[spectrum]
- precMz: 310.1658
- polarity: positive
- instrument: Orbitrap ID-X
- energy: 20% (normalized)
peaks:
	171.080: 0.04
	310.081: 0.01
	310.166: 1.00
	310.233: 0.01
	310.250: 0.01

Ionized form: [M+H]+. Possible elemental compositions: C13H24FNO6 (-0.8 ppm), C9H20F5N5O (-0.9 ppm), C17H19N5O (-1.4 ppm); 10 CHNOPSFCl formulas within 5 ppm. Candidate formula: C17H19N5O. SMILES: n1c(-c2ccc(C)cc2)nc2nc(C)cc(N3CCOCC3)n12.
